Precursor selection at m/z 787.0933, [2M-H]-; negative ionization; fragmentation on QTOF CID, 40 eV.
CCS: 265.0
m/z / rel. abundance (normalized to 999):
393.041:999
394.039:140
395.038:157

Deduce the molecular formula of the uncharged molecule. C18H16Cl2N2O4
